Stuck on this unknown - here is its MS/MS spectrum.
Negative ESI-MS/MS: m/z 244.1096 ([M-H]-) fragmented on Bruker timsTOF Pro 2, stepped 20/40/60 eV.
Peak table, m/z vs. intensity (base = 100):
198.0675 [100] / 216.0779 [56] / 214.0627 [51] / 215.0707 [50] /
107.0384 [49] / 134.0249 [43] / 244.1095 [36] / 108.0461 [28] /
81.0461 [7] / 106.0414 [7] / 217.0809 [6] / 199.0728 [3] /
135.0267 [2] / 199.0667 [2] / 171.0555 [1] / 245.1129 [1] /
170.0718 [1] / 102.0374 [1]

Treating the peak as [M-H]- leaves a neutral of 244.1096 + 1.0073 = 245.1169 Da.
10 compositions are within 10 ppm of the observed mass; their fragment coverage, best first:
C13H15N3O2 +1.8 ppm, 96%
C8H16ClN7 +5.3 ppm, 96%
C5H17ClFN7O +0.7 ppm, 82%
C8H15F4N3O +7.1 ppm, 64%
C10H16FN3O3 -2.8 ppm, 47%
Coverage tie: C13H15N3O2 and C8H16ClN7. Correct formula C13H15N3O2, mass error +1.8 ppm, RDBE 8.
With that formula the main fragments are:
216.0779 C11H10N3O2-, loss of ethylene (C2H4)
215.0707 C11H9N3O2-, loss of C2H5
214.0627 C11H8N3O2-, loss of C2H6
198.0675 C11H8N3O-, loss of ethanol (C2H6O)
134.0249 C7H4NO2-, loss of C6H10N2
108.0461 C6H6NO-, loss of C7H8N2O
107.0384 C6H5NO-, loss of C7H9N2O
106.0414 C5H4N3-, loss of C8H10O2
81.0461 C4H5N2-, loss of C9H9NO2
Fragmentation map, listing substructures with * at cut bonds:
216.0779 *Oc1ccccc1NC(=O)c1cc(C)n[nH]1
215.0707 *Oc1ccccc1NC(=O)c1cc(C)n[nH]1
214.0627 *Oc1ccccc1NC(=O)c1cc(C)n[nH]1
198.0675 *c1ccccc1NC(=O)c1cc(C)n[nH]1
Taken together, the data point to CCOc1ccccc1NC(=O)c1cc(C)n[nH]1 (C13H15N3O2).
